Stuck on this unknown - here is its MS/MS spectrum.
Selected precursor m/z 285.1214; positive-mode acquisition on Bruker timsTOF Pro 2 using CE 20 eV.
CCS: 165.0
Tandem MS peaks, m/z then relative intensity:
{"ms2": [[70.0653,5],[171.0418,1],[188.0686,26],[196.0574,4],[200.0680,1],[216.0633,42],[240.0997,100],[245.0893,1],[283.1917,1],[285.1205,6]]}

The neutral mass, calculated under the [M+H]+ assumption, is 285.1214 - 1.0073 = 284.1141 Da.
Accurate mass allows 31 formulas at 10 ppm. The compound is C14H15F3N2O (+1.7 ppm, 7 rings plus double bonds).
The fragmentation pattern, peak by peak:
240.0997 C13H13F3N+, loss of formamide (or NH3 + CO) (CH3NO)
216.0633 C10H9F3NO+, loss of C4H7N
196.0574 C10H8F2NO+, loss of C4H8FN
188.0686 C9H9F3N+, loss of C5H7NO
70.0653 C4H8N+, loss of C10H8F3NO
Fragmentation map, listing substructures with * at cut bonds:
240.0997 *C(C)(NCC#CC)c1cccc(C(F)(F)F)c1
216.0633 *C(C)(C(N)=O)c1cccc(C(F)(F)F)c1
188.0686 *NC(*)(C)c1cccc(C(F)(F)F)c1
70.0653 *NCC#CC
The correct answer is 2-[(but-2-yn-1-yl)amino]-2-[3-(trifluoromethyl)phenyl]propanamide, C14H15F3N2O, SMILES CC#CCNC(C)(C(N)=O)c1cccc(C(F)(F)F)c1.
